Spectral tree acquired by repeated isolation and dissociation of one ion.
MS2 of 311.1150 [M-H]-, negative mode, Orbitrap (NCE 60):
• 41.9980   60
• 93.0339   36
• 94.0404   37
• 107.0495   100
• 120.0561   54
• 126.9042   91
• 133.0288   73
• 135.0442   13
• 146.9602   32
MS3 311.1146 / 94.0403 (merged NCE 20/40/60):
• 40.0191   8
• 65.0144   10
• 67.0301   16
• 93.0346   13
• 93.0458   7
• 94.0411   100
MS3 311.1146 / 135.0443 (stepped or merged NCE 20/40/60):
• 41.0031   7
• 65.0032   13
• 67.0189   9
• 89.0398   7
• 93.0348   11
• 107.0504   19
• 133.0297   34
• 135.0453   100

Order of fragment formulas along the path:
C16H15N4O3-, minus C12H11NO3 gives C4H4N3-
C16H15N4O3-, minus C8H8N4O gives C8H7O2-
FORMULA	C16H16N4O3
SMILES	O=C(Cc1ccc2c(c1)OCO2)N1CC(Nc2ccncn2)C1
